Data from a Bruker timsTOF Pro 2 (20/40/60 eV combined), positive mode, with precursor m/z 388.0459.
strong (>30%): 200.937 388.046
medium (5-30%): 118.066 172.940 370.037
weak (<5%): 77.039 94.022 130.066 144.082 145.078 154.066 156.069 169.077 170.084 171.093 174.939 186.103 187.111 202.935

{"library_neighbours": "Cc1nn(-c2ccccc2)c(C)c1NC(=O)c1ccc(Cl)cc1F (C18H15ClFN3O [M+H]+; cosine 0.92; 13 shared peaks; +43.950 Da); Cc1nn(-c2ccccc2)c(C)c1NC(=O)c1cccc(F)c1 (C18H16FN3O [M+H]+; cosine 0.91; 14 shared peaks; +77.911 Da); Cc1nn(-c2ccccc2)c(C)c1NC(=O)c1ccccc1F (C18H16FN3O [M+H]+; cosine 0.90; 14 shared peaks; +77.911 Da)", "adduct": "[M+H]+", "neutral_mass": "387.0383", "formula": "C18H15BrFN3O", "fragments": "370.037 C18H14BrFN3+, 200.937 C7H3BrFO+, 172.940 C6H3BrF+", "neutral_losses": "H2O (water) to 370.037", "smiles": "Cc1nn(-c2ccccc2)c(C)c1NC(=O)c1ccc(Br)c(F)c1"}
